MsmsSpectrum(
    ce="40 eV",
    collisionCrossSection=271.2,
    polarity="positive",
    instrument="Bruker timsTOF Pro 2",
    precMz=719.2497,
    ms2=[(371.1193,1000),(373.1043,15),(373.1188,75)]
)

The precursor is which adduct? [2M+Na]+
Elemental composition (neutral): C21H20N2OS
Fragmentation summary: 371.1193 C21H20N2NaOS+
Compute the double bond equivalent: 13
